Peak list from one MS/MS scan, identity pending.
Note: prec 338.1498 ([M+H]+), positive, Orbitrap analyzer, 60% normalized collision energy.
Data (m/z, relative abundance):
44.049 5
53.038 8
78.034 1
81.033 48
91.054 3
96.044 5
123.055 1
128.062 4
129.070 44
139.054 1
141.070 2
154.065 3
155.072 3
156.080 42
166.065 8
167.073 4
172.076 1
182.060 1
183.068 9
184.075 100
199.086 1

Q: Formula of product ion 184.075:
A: C12H10NO+
Q: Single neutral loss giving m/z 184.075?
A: C7H10N2O2
Q: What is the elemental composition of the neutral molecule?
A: C19H19N3O3
Q: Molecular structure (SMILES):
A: CN(Cc1cccnc1Oc1ccccc1)C(=O)NCc1ccco1
Q: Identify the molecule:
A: 3-[(FURAN-2-YL)METHYL]-1-METHYL-1-[(2-PHENOXYPYRIDIN-3-YL)METHYL]UREA
